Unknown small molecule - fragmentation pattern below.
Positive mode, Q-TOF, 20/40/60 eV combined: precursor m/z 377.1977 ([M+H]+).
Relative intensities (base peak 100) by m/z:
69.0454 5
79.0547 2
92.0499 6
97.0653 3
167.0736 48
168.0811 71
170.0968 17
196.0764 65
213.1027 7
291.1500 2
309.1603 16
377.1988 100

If [M+H]+ is correct, the neutral compound is 377.1977 - 1.0073 = 376.1904 Da.
Accurate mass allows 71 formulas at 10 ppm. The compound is C22H24N4O2 (+1.3 ppm, 13 rings plus double bonds).
Here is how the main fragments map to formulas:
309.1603 C19H21N2O2+, loss of C3H4N2
196.0764 C13H10NO+, loss of C9H15N3O
170.0968 C12H12N+, loss of C10H13N3O2
168.0811 C12H10N+, loss of C10H15N3O2
167.0736 C12H9N+, loss of C10H16N3O2
Pieces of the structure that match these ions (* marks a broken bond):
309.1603 *CC1CC(O)C(NC(=O)c2cccc(Nc3ccccc3)c2)C1
196.0764 *C(=O)c1cccc(Nc2ccccc2)c1
170.0968 *c1cccc(Nc2ccccc2)c1
168.0811 *c1cccc(Nc2ccccc2)c1
All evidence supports C22H24N4O2 with the connectivity n1(CC2CC(O)C(NC(=O)c3cccc(Nc4ccccc4)c3)C2)ccnc1.
Spatial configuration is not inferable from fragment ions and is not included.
